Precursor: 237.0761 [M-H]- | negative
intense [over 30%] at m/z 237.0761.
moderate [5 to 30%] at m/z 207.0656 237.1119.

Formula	C12H14O5
Smiles	COc1cc2c(c(O)c1CO)C(=O)CCC2O
Instrument	Orbitrap ID-X
Collision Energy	20% (normalized)
